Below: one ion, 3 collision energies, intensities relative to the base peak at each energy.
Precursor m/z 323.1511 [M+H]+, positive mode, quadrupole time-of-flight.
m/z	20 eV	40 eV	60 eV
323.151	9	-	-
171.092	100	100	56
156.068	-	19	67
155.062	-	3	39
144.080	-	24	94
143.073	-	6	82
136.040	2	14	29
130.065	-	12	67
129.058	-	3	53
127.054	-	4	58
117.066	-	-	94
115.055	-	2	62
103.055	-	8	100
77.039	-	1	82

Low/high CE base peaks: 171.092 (C11H11N2+) / 103.055 (C8H7+).
Formula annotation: C18H18N4O2
Compound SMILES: CC(NC(=O)c1cc(C2CC2)on1)c1cccc(-n2cccn2)c1
